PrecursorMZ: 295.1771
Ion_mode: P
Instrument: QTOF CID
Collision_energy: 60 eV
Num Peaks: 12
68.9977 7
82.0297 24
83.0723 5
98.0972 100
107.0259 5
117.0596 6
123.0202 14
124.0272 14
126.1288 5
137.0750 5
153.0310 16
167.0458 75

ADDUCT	[M+H]+
FORMULA	C14H22N4O3
GROUPS	amide, methoxy, secondary amine, piperidine, pyrimidine
SMILES	CNCC1CCN(C(=O)c2c(OC)ncnc2OC)CC1
